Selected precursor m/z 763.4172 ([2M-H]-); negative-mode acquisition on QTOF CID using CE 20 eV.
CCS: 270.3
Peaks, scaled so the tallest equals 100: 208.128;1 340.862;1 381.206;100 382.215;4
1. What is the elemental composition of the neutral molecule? C20H26N6O2
